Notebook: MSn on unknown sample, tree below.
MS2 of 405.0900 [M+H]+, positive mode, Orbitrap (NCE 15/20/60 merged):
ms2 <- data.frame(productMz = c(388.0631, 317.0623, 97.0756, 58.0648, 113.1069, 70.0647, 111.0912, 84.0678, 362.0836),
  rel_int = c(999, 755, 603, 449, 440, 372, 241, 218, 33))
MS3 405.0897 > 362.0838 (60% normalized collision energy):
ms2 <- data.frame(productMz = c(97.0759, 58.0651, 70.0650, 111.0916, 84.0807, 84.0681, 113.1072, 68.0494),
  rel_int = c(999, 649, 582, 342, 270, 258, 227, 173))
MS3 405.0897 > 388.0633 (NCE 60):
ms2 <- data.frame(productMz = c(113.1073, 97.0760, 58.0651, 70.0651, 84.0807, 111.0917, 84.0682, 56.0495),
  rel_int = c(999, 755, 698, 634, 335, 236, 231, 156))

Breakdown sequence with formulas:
C14H21N4O6S2+ -(CHNO)-> C13H20N3O5S2+
C14H21N4O6S2+ -(H3N)-> C14H18N3O6S2+
1. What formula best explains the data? C14H20N4O6S2
2. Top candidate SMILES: COC(=O)c1csc(S(=O)(=O)N2CCN(C(C)C(=O)NC(N)=O)CC2)c1
